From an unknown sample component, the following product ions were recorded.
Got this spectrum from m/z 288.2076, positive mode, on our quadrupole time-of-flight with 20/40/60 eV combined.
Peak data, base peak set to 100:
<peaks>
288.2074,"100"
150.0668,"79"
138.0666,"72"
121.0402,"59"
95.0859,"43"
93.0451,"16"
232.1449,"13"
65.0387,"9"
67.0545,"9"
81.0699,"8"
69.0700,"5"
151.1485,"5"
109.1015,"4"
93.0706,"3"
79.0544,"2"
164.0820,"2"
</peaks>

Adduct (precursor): [M+H]+. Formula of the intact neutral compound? C17H25N3O. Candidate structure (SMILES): O=C(c1ccc(C)nn1)N1CC2(CCCCC2)C1C(C)C.
